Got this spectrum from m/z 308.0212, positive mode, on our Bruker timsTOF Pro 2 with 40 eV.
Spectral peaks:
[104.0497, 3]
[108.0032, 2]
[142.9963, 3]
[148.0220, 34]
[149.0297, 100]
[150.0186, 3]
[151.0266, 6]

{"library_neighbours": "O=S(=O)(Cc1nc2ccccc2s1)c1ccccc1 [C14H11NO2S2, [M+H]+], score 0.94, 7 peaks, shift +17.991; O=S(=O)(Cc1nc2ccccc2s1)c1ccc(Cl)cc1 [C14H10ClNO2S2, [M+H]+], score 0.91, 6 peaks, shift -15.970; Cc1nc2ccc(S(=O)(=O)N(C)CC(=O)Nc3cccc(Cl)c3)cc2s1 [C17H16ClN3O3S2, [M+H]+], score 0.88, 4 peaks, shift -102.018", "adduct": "[M+H]+", "candidate_formulas": "C14H10FNO2S2 (+0.7 ppm), C8H16Cl2NO5P (-1.3 ppm), C15H6N3O3P (-2.5 ppm), C9H11ClF4NO2P (-4.2 ppm), C9H6ClN9S (-5.3 ppm); 67 CHNOPSFCl formulas within 10 ppm", "formula": "C14H10FNO2S2", "fragments": "149.0297 C8H7NS+; 148.0220 C8H6NS+; 142.9963 C6H4FOS+", "smiles": "O=S(=O)(Cc1nc2ccccc2s1)c1ccc(F)cc1", "name": "2-[(4-fluorobenzenesulfonyl)methyl]-1,3-benzothiazole"}
